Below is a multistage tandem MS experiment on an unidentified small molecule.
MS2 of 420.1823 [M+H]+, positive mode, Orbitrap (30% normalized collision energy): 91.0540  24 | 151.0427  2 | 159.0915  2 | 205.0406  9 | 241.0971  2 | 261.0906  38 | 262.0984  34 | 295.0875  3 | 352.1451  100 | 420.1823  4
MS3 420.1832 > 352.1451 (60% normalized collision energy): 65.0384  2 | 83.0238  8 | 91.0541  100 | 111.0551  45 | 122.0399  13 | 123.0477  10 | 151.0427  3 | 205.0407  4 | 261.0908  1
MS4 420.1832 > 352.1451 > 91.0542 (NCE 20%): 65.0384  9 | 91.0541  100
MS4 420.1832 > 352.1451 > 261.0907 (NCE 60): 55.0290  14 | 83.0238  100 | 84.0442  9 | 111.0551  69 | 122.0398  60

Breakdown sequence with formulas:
C23H23FN5O2+ -(C3H4N2)-> C20H19FN3O2+ -(C13H12FN3O2)-> C7H7+
FORMULA	C23H22FN5O2
SMILES	O=C(NCCCn1ccnc1)c1nn(-c2ccc(F)cc2)cc1OCc1ccccc1
